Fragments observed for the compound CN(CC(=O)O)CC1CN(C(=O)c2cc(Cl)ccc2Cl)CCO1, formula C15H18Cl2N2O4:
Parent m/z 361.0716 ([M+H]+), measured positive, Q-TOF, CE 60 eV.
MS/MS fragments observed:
strong (>30%): 144.961 172.956
medium (5-30%): 108.984 128.072 172.969
weak (<5%): 82.065 100.077
CCS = 176.7
